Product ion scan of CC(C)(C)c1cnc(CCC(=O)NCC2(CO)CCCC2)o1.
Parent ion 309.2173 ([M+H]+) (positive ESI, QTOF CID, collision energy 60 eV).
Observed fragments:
mass: 77.040 | rel: 24
mass: 79.055 | rel: 62
mass: 81.071 | rel: 57
mass: 95.086 | rel: 15
mass: 96.082 | rel: 16
mass: 98.097 | rel: 100
mass: 100.040 | rel: 21
mass: 134.097 | rel: 42
Collision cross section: 184.3
